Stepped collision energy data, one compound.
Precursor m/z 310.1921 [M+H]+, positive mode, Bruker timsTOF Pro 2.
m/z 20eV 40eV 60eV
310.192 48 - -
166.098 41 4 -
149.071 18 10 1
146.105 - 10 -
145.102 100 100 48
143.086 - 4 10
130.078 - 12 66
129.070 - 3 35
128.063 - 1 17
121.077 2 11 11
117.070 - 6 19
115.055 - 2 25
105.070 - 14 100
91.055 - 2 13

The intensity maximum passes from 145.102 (C11H13+) at low energy to 105.070 (C8H9+) at high energy.
Fragment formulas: 166.098 C8H12N3O+; 149.071 C8H9N2O+; 145.102 C11H13+; 143.086 C11H11+; 130.078 C10H10+; 129.070 C10H9+; 128.063 C10H8+; 121.077 C7H9N2+. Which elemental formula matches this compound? C19H23N3O. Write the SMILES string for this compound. Cc1ccc2c(c1)C(NC(=O)C1CC1c1cnn(C)c1)CCC2.
